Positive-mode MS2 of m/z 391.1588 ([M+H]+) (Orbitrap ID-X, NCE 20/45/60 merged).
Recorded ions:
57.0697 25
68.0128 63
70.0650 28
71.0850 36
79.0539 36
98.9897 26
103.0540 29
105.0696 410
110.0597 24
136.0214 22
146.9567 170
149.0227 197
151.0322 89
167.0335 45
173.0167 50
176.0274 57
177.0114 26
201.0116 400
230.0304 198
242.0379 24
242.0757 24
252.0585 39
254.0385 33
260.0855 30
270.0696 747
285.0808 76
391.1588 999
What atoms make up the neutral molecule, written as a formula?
C22H22N4OS
Any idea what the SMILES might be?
CCCc1[nH]n(-c2nc3ccccc3s2)c(=O)c1C=NCCc1ccccc1
